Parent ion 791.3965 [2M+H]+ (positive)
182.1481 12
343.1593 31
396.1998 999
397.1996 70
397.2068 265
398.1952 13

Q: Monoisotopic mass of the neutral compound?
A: 395.1933
Q: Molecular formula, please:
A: C19H24F3N5O
Q: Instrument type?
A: Bruker timsTOF Pro 2
Q: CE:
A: 20 eV
Q: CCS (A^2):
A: 265.1
